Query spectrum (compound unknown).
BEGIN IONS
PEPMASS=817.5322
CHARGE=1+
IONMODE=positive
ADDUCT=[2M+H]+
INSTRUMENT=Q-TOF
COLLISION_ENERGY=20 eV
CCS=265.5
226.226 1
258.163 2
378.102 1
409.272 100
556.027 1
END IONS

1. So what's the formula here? C23H32N6O
2. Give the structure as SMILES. Cn1cnnc1C1CCCN1C(=O)NC1CCC2CN(Cc3ccccc3)CC2C1
